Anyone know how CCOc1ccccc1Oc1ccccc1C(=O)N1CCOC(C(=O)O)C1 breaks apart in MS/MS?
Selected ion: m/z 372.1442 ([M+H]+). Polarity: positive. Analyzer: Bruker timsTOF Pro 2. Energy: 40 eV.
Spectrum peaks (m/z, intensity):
# 5-30%
185.061 [C12H9O2+]	212.047
# above 30% of base peak
213.055 [C13H9O3+]	241.087 [C15H13O3+]
